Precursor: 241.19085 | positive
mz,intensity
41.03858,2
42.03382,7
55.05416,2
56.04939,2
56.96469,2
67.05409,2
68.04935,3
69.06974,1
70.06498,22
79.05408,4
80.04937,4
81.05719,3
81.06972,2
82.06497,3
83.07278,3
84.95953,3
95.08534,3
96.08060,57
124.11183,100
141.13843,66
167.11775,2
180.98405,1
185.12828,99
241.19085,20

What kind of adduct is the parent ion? [M+H]+
Determine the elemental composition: C13H24N2O2
How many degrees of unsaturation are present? 3
Translate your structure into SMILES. CC(C)(C)OC(=O)N1CCCC12CCCNC2
Instrument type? Orbitrap ID-X, MSn scans merged into one pseudo-MS2
Energy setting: NCE 15/20/40/60 merged
